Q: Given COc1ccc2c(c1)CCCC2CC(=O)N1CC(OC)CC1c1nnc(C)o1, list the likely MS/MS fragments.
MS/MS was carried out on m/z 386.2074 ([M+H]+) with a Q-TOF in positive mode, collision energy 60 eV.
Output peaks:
161.0970   100 <C11H13O+>
146.0736   23 <C8H8N3+>
100.0764   21 <C5H10NO+>
91.0548   9 <C7H7+>
121.0654   9 <C8H9O+>
68.0502   8 <C4H6N+>
131.0505   5 <C9H7O+>
107.0504   5 <C7H7O+>
